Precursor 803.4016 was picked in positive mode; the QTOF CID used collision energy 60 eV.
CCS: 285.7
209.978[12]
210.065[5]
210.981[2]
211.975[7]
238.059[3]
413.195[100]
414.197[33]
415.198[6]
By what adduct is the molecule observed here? [2M+Na]+. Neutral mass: 390.2056. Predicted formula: C23H26N4O2. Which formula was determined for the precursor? C46H52N8NaO4+. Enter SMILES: CC1(C)CN(C(=O)C(C)NC(=O)c2[nH]nc3ccccc23)CC1c1ccccc1.
